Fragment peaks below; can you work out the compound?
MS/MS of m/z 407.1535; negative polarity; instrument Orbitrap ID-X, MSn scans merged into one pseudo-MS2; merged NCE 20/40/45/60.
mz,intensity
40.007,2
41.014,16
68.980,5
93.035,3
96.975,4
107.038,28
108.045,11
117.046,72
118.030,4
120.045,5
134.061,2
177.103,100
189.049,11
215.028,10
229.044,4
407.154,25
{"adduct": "[M-H]-", "fragments": "215.028 C11H7N2OS-, 189.049 C10H9N2S-, 177.103 C10H13N2O-, 108.045 C6H6NO-, 107.038 C6H5NO-", "formula": "C22H24N4O2S", "smiles": "COc1ccccc1N1CCN(C(=O)Cc2csc(Nc3ccccc3)n2)CC1"}
